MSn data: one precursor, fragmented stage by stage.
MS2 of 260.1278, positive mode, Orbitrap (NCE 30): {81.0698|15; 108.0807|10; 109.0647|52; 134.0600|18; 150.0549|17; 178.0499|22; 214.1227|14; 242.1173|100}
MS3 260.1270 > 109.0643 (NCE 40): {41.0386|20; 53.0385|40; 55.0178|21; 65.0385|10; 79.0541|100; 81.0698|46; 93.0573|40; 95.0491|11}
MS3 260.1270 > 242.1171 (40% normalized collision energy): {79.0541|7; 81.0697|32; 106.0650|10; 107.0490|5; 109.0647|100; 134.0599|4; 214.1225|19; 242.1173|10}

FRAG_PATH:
C15H18NO3+ -(C8H9NO2)-> C7H9O+
C15H18NO3+ -(H2O)-> C15H16NO2+
1. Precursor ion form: [M+H]+
2. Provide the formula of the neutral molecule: C15H17NO3
3. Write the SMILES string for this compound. Cc1ccc(NC(=O)C2C3CCCC32)cc1C(=O)O
